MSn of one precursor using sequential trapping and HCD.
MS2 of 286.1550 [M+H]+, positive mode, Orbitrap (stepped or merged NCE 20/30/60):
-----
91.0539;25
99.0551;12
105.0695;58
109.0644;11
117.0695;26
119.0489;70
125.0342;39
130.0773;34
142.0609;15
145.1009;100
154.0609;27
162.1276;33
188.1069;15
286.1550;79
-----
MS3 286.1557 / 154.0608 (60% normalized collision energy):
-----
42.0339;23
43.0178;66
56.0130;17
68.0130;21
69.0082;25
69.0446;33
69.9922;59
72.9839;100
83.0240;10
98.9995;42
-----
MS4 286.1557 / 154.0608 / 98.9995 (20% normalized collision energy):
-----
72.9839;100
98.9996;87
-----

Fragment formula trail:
C16H20N3O2+, minus C10H12 gives C6H8N3O2+
formula	C16H19N3O2
smiles	Cc1cc(NC(=O)N2CCC(c3ccccc3C)C2)no1
